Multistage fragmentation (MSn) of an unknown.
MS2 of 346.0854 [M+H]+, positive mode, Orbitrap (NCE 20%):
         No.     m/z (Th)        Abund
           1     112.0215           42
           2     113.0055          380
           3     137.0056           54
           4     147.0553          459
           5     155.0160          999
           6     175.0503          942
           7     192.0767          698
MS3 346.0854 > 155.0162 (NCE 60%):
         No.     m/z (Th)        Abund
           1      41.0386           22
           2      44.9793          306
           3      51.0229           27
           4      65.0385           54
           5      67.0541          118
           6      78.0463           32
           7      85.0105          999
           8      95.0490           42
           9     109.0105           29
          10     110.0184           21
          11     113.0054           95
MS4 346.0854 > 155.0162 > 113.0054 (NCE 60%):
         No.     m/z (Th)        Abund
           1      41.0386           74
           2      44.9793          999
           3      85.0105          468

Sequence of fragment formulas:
C16H16N3O4S+ -(C9H9N3O2)-> C7H7O2S+ -(C2H2O)-> C5H5OS+
What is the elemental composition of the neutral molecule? C16H15N3O4S. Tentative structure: O=C(O)CC(NC(=O)Cn1c(=O)[nH]c2ccccc21)c1cccs1.
